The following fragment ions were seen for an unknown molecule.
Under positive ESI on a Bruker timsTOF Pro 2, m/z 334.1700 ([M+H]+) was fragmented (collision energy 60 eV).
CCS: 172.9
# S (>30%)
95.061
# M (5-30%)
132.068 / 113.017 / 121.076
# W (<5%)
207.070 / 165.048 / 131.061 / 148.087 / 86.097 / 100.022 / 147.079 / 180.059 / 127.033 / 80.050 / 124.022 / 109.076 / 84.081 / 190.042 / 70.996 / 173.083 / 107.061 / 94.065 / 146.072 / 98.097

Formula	C16H23N5OS
Smiles	Cn1cc(CCC(=O)Nc2nc(CN3CCCCC3)cs2)cn1
